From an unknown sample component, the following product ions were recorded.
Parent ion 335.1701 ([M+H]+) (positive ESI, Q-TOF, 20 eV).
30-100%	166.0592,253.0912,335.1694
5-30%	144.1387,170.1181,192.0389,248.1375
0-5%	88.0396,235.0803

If [M+H]+ is correct, the neutral compound is 335.1701 - 1.0073 = 334.1628 Da.
Taking C14H21F3N4O2 from the 35 candidates at 10 ppm (+3.5 ppm error, RDBE 5).
Assigned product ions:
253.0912 C8H12F3N4O2+, loss of C6H10
192.0389 C6H5F3N3O+, loss of C8H17NO
170.1181 C9H16NO2+, loss of C5H6F3N3
166.0592 C5H7F3N3+, loss of C9H15NO2
144.1387 C8H18NO+, loss of C6H4F3N3O
88.0396 C3H6NO2+, loss of C11H16F3N3
Cleaved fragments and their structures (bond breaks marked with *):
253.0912 *N(CCO)C(=O)Nc1ccn(CC(F)(F)F)n1
192.0389 *C(=O)Nc1ccn(CC(F)(F)F)n1
170.1181 *C(=O)N(CCO)C1CCCCC1
166.0592 *Nc1ccn(CC(F)(F)F)n1
The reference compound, O=C(Nc1ccn(CC(F)(F)F)n1)N(CCO)C1CCCCC1, has the formula C14H21F3N4O2.
